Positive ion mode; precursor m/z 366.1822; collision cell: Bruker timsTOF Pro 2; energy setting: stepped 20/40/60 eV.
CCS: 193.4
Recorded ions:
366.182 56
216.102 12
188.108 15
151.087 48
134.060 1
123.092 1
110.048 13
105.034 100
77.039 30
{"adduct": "[M+H]+", "formula": "C21H23N3O3", "smiles": "CC1CN(C(=O)C2CCN(C(=O)c3ccccc3)CC2)c2cccnc2O1"}
